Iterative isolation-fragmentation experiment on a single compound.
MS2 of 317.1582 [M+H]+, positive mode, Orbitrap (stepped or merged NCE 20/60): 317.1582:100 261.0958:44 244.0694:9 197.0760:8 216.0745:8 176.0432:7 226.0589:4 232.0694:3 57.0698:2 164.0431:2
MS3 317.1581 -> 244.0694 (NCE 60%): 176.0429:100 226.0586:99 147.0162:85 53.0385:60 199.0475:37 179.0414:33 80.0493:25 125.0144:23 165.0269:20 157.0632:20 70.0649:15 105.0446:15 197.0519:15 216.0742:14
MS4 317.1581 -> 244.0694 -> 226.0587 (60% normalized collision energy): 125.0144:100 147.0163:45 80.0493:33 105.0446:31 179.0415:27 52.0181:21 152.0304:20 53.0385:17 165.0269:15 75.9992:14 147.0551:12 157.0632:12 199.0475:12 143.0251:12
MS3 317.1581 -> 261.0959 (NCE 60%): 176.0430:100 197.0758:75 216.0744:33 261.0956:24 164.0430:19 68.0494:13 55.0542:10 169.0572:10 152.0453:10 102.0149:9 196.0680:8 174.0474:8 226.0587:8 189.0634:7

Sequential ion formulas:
C14H20F3N4O+ -(C4H11N)-> C10H9F3N3O+ -(H2O)-> C10H7F3N3+
C14H20F3N4O+ -(C4H8)-> C10H12F3N4O+
Question: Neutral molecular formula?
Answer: C14H19F3N4O
Question: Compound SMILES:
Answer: CC(C)(C)NC(=O)C1CCN(c2cc(C(F)(F)F)ncn2)C1
